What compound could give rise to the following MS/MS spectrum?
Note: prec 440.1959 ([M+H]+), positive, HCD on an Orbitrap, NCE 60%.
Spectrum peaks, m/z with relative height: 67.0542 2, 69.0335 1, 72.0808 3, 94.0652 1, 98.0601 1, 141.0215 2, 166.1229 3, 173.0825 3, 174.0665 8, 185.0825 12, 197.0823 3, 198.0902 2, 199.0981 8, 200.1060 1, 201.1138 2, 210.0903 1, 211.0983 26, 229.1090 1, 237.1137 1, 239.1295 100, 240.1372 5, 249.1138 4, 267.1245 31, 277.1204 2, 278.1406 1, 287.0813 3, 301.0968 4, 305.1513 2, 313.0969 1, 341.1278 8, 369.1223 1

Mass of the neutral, [M+H]+ basis: 440.1959 - 1.0073 = 439.1886 Da
Elemental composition C22H26ClN7O (-0.3 ppm, RDBE 13), picked from 77 formulas within 5 ppm.
Sub-formulas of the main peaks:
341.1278 C17H18ClN6+, loss of C5H9NO
267.1245 C15H15N4O+, loss of C7H12ClN3
239.1295 C14H15N4+, loss of C8H12ClN3O
211.0983 C12H11N4+, loss of C10H16ClN3O
185.0825 C10H9N4+, loss of C12H18ClN3O
Substructure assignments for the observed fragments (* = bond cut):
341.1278 *C1CCCN(c2ccc3[nH]c(C4(n5cc(Cl)cn5)CC4)nc3n2)C1
267.1245 *C(=O)C1CCCN(c2ccc3[nH]c(C4(*)CC4)nc3n2)C1
239.1295 *C1CCCN(c2ccc3[nH]c(C4(*)CC4)nc3n2)C1
Conclusion: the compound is O=C(C1CCCN(c2ccc3[nH]c(C4(n5cc(Cl)cn5)CC4)nc3n2)C1)N1CCCC1, formula C22H26ClN7O.
